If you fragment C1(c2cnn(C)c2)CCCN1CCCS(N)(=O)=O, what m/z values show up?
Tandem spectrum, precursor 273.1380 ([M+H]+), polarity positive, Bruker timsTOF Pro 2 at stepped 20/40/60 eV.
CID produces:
LARGE [30-100%]: 135.092 [C8H11N2+] 273.138 [C11H21N4O2S+]
MEDIUM [5-30%]: 93.058 [C6H7N+] 94.066 [C6H8N+] 95.062 [C5H7N2+] 108.081 [C7H10N+] 133.077 [C8H9N2+] 192.150 [C11H18N3+]
SMALL [0-5%]: 77.039 [C6H5+] 109.077 [C6H9N2+] 119.061 [C7H7N2+] 120.068 [C7H8N2+]
